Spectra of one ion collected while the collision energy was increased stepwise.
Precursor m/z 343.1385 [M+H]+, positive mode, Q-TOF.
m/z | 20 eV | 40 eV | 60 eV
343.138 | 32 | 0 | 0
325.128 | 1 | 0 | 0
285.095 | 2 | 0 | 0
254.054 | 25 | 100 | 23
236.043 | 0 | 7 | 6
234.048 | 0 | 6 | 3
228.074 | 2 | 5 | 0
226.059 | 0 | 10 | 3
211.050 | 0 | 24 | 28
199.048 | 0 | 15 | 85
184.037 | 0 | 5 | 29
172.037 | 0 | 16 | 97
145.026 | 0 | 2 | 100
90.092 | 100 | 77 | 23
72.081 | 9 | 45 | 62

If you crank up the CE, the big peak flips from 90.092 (C4H12NO+) to 145.026 (C7H4F3+).
FRAGMENTS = 254.054 C11H7F3N3O+; 226.059 C10H7F3N3+; 145.026 C7H4F3+; 90.092 C4H12NO+; 72.081 C4H10N+
FORMULA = C15H17F3N4O2
SMILES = CC(CO)N(C)C(=O)Nc1cnn(-c2ccc(C(F)(F)F)cc2)c1
NAME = 3-(1-hydroxypropan-2-yl)-3-methyl-1-{1-[4-(trifluoromethyl)phenyl]-1H-pyrazol-4-yl}urea
